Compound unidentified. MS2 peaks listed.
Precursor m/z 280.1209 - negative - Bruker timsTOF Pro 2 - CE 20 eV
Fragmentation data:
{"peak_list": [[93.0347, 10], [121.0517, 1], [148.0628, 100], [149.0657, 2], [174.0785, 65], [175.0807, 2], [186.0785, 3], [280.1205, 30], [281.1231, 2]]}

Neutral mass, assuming [M-H]-: 280.1209 + 1.0073 = 281.1282 Da.
With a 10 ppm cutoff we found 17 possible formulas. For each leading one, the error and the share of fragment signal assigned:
C15H15N5O +1.8 ppm, 97%
C12H16FN5O2 -2.2 ppm, 99%
C14H19NO5 +6.6 ppm, 97%
C10H21FN3O3P -8.1 ppm, 99%
Tied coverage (C15H15N5O / C12H16FN5O2). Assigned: C15H15N5O | +1.8 ppm | RDBE 11
Candidate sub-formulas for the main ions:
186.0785 C9H8N5-, loss of C6H6O
174.0785 C8H8N5-, loss of C7H6O
148.0628 C6H6N5-, loss of C9H8O
93.0347 C6H5O-, loss of C9H9N5
Observed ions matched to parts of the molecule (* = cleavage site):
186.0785 *CC(*)CNc1ccc2nnc(C)n2n1
174.0785 *C(*)CNc1ccc2nnc(C)n2n1
148.0628 *Nc1ccc2nnc(C)n2n1
93.0347 *Oc1ccccc1*
Hence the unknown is C1c2ccccc2OC1CNc1ccc2nnc(C)n2n1, corresponding to C15H15N5O.
